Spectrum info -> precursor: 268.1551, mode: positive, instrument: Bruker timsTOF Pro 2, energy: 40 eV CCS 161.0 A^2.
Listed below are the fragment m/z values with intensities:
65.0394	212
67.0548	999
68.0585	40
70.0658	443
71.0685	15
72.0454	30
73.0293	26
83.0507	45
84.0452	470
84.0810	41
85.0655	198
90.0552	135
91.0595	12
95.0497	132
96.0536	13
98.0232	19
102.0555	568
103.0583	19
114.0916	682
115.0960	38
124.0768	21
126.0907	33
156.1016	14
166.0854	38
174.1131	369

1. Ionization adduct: [M+H]+
2. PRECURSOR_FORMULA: C14H22NO4+
3. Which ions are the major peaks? 174.1131 C8H16NO3+; 114.0916 C6H12NO+; 102.0555 C4H8NO2+; 85.0655 C5H9O+; 84.0452 C4H6NO+; 70.0658 C4H8N+; 67.0548 C5H7+; 65.0394 C5H5+
4. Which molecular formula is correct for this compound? C14H21NO4
5. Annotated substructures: carboxylic acid, amide
6. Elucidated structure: O=C(O)CCN(C(=O)C1CC=CC1)C1CCOCC1
